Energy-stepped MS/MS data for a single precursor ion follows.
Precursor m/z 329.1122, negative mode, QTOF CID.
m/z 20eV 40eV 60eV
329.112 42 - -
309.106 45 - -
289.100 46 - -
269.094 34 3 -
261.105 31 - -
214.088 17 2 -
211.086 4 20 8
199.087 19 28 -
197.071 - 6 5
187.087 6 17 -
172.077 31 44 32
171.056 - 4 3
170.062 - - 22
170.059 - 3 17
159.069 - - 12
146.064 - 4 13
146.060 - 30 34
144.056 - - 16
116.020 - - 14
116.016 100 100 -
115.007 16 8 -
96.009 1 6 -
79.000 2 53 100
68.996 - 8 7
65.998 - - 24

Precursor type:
[M-H]-
Which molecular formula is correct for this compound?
C15H17F3N2O3
What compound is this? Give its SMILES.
CC(NC(=O)COCC(F)(F)F)c1ccc2c(c1)CCC(=O)N2
